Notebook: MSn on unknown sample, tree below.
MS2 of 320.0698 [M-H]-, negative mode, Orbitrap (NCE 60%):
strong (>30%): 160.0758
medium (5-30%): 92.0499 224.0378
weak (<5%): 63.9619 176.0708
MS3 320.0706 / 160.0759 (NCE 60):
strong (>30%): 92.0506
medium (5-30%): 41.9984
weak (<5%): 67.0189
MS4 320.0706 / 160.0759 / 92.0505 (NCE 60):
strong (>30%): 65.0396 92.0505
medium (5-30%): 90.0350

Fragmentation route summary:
C14H14N3O4S-, minus C4H4N2O3S gives C10H10NO-, minus C4H4O gives C6H6N-
Q: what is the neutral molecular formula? C14H15N3O4S. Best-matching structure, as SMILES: Cc1cc(NS(=O)(=O)c2ccc(NC(=O)C3CC3)cc2)no1.
